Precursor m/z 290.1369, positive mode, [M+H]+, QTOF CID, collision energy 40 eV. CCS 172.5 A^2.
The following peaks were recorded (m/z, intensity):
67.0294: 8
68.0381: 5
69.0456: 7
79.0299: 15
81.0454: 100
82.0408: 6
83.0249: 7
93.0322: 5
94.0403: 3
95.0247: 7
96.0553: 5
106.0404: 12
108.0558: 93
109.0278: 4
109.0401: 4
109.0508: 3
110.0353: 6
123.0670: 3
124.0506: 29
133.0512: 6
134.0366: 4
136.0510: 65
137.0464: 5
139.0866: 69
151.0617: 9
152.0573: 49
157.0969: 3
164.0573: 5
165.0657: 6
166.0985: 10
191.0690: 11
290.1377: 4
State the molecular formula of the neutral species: C12H15N7O2
Structural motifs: pyrimidine
Enter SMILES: Cn1nnc2c(=O)n(Cc3noc(C(C)(C)C)n3)cnc21
Molecule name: 6-[(5-tert-butyl-1,2,4-oxadiazol-3-yl)methyl]-3-methyl-3H,6H,7H-[1,2,3]triazolo[4,5-d]pyrimidin-7-one
